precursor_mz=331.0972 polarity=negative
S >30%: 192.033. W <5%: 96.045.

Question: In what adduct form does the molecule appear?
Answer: [M-H]-
Question: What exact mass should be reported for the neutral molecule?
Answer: 332.1040
Question: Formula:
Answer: C16H17ClN4O2
Question: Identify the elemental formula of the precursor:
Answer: C16H16ClN4O2-
Question: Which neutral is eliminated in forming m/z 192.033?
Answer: C7H9NO2
Question: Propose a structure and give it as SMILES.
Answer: O=C(CC1CCCC(=O)N1)Nc1ccn(-c2ccc(Cl)cc2)n1
Question: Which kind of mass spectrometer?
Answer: Bruker timsTOF Pro 2
Question: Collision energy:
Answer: 40 eV
Question: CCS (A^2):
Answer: 186.9
